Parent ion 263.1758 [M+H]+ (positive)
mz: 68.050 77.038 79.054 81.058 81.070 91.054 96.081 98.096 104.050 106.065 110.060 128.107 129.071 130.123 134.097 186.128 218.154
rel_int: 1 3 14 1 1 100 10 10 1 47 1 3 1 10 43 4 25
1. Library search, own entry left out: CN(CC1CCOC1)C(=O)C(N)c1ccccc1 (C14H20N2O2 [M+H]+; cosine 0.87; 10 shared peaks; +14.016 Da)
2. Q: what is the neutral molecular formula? C15H22N2O2
3. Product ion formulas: 218.154 C14H20NO+; 134.097 C9H12N+; 106.065 C7H8N+; 91.054 C7H7+; 79.054 C6H7+
4. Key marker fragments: 91.054 = benzyl/tropylium; 77.038 = phenyl
5. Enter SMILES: COCC1CCCN(C(=O)C(N)c2ccccc2)C1
6. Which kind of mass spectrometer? Bruker timsTOF Pro 2
7. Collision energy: 40 eV
8. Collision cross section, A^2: 159.0
